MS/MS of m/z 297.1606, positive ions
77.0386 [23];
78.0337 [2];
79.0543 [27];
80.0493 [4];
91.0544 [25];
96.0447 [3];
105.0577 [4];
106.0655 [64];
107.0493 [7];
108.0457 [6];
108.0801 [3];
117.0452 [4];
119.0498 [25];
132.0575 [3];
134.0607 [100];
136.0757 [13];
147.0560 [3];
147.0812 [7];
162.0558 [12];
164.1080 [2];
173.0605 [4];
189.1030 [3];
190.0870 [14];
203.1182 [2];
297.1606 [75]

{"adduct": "[M+H]+", "formula": "C18H20N2O2", "groups": "amide, benzene ring, pyrrolidine", "smiles": "O=C(c1cc[nH]c1C1CC1)N1CCC(Oc2ccccc2)C1", "instrument": "Bruker timsTOF Pro 2", "collision_energy": "20/40/60 eV combined", "ccs": "171.7"}
